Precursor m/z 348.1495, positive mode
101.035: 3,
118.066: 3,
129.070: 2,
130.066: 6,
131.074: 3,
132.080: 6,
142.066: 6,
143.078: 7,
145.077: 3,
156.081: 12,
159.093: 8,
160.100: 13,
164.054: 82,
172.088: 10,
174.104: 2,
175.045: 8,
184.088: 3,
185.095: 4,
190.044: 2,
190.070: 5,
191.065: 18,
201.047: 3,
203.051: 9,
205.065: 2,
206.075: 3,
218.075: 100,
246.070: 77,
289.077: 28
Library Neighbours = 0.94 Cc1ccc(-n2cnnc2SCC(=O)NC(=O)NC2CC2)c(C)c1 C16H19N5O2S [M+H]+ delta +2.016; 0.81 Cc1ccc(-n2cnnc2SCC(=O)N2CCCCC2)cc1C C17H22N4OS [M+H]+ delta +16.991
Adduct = [M+H]+
Candidate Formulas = C16H18F5N3 (+0.4 ppm), C16H21N5O2S (+1.8 ppm), C12H25Cl2F2N5 (-9.5 ppm), C15H20F3N3O3 (-9.9 ppm); 65 CHNOPSFCl formulas within 10 ppm
Formula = C16H21N5O2S
Groups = amide, imide, urea, thioether, benzene ring
Smiles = CCCNC(=O)NC(=O)CSc1nncn1-c1ccc(C)cc1C
Instrument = Bruker timsTOF Pro 2
Collision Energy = 40 eV
Ccs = 270.7
